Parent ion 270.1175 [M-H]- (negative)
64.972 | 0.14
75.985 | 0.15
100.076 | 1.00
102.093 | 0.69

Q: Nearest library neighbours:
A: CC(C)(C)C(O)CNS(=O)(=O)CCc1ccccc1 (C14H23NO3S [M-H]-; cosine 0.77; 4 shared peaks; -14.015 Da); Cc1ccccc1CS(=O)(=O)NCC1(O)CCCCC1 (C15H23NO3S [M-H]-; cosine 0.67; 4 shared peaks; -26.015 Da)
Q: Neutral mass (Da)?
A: 271.1242
Q: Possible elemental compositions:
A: C13H21NO3S (+2.1 ppm), C10H19F2NO5 (+6.1 ppm), C11H18FN5S (-7.1 ppm); 15 CHNOPSFCl formulas within 10 ppm
Q: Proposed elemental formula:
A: C13H21NO3S
Q: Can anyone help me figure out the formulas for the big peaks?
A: 102.093 C5H12NO-; 100.076 C5H10NO-; 75.985 CH2NOS-; 64.972 HO2S-
Q: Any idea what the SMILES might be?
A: CC(C)C(O)CNS(=O)(=O)CCc1ccccc1
Q: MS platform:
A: Bruker timsTOF Pro 2
Q: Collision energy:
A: 40 eV
Q: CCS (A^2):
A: 167.3
